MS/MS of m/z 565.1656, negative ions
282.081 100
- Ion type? [2M-H]-
- Molecular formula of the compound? C13H17NO4S
- Write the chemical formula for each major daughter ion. 282.081 C13H16NO4S-
- Which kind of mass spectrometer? Bruker timsTOF Pro 2
- Which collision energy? 20 eV
- CCS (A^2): 226.8
